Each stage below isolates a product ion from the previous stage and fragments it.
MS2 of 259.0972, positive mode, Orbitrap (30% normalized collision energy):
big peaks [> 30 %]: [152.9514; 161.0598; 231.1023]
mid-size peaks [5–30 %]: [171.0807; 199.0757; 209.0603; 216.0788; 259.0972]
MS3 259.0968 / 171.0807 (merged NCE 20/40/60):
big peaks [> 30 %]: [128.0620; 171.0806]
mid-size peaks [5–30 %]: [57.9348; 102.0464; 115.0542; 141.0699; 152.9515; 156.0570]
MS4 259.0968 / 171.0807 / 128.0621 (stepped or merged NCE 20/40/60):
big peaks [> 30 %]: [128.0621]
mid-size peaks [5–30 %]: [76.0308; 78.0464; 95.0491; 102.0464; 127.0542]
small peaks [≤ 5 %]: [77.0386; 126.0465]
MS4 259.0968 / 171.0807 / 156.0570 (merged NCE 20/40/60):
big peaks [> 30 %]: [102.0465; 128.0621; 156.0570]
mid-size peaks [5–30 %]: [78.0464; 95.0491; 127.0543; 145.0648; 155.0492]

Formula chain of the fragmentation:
C15H15O4+, minus C3H4O3 gives C12H11O+, minus C2H3O gives C10H8+
C15H15O4+, minus C3H4O3 gives C12H11O+, minus CH3 gives C11H8O+
Q: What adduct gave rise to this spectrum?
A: [M+H]+
Q: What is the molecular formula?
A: C15H14O4
Q: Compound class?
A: Kavalactones
Q: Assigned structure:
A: COc1ccc(C=Cc2cc(OC)cc(=O)o2)cc1
Q: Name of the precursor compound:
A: Yangonin
Q: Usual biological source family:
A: Piperaceae
